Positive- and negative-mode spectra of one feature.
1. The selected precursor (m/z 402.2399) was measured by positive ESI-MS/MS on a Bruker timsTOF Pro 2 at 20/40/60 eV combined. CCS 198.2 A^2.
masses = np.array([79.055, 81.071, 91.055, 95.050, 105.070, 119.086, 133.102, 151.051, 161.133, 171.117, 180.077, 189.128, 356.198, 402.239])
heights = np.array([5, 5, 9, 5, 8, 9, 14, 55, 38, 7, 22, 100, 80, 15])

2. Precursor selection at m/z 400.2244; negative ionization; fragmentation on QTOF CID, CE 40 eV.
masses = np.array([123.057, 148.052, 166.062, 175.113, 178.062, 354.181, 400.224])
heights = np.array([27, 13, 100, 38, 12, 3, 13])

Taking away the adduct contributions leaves 401.2326 from 402.2399 as [M+H]+, 401.2317 from 400.2244 as [M-H]-.
FORMULA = C22H31N3O4
FRAGMENTS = from the [M-H]- precursor, 178.062 C8H8N3O2-; 175.113 C12H15O-; 166.062 C7H8N3O2-; 148.052 C7H6N3O-; 123.057 C6H7N2O-
SMILES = CCOC(=O)C(CNC(=O)c1c(C)c(C)n[nH]c1=O)C1C2CC3CC(C2)CC1C3
